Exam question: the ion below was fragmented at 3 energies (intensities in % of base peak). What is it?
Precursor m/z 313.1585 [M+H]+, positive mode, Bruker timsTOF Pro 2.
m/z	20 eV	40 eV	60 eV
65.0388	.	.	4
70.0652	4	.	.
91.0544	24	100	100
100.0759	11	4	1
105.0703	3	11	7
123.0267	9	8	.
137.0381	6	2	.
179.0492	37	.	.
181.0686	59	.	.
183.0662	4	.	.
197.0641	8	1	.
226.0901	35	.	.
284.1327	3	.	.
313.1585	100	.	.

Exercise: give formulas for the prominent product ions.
226.0901 C11H16NO2S+; 181.0686 C10H13OS+; 100.0759 C5H10NO+
Assigned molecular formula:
C15H24N2O3S
Can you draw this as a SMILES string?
CN(C)C(=O)CCNS(=O)(=O)c1ccccc1C(C)(C)C
